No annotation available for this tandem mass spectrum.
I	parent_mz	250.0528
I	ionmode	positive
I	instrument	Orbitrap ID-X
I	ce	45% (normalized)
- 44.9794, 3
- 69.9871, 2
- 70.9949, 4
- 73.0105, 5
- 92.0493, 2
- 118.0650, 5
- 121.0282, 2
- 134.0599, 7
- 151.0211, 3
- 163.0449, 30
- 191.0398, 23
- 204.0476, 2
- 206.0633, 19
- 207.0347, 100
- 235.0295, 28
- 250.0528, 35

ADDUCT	[M+H]+
FORMULA	C12H11NO3S
SMILES	COc1cccc(-c2nc(C)c(C(=O)O)s2)c1
